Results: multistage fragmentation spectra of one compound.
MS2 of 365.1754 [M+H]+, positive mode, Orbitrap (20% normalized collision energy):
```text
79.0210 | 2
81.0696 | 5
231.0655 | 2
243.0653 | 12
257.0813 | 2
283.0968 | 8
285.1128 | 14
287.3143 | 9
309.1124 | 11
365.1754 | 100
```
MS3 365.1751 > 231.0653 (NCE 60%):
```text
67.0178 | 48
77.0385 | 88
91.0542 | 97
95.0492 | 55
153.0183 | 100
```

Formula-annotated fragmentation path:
C23H25O4+ -(C10H14)-> C13H11O4+
1. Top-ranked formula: C23H24O4
2. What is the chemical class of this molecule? Benzophenones
3. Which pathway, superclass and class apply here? Polyketides / Phloroglucinols
4. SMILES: CC12CCC3C1C(c1c(cc(O)c(C(=O)c4ccccc4)c1O)O2)C3(C)C
5. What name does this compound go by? Clusiacyclol A
